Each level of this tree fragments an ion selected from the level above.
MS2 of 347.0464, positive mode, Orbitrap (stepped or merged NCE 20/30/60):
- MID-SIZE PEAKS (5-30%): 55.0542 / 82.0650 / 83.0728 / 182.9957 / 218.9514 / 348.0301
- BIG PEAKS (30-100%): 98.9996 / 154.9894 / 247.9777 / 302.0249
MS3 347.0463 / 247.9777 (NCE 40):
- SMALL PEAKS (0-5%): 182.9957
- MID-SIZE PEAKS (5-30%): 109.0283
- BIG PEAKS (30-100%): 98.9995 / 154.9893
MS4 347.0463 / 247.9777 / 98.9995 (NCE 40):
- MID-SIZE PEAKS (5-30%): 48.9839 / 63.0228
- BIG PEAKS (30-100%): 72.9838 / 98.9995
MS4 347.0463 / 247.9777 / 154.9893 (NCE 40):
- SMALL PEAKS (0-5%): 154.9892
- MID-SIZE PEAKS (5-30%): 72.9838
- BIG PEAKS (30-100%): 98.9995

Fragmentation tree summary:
C13H16ClN2O5S+, minus C5H9NO gives C8H7ClNO4S+, minus CH3NO2S gives C7H4ClO2+
Which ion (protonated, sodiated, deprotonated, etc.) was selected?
[M+H]+
Which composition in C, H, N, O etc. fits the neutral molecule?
C13H15ClN2O5S
Write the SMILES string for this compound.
NC(=O)C1CCCN(S(=O)(=O)c2ccc(C(=O)O)cc2Cl)C1
